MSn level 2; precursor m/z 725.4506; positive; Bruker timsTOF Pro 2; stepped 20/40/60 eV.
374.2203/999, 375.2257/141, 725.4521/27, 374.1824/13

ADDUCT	[2M+Na]+
FORMULA	C22H29N3O
FRAGMENTS	374.2203 C22H29N3NaO+
RDBE	10
